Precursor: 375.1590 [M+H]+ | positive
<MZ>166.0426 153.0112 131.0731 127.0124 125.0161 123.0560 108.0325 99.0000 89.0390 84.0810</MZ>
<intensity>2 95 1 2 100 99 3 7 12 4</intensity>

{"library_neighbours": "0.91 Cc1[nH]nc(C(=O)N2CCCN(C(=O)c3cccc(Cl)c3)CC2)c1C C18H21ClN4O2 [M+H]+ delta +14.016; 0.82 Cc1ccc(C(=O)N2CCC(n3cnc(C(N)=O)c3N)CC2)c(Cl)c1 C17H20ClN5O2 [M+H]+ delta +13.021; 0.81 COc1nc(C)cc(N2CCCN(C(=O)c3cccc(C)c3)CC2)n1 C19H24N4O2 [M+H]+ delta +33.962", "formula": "C19H23ClN4O2", "fragments": "153.0112 C8H6ClO+; 125.0161 C7H6Cl+; 123.0560 C6H7N2O+; 89.0390 C7H5+; 84.0810 C5H10N+", "smiles": "CCc1cc(C(=O)N2CC(NC(=O)c3c(C)cccc3Cl)CC2C)[nH]n1", "instrument": "Bruker timsTOF Pro 2", "collision_energy": "60 eV", "ccs": "191.5"}
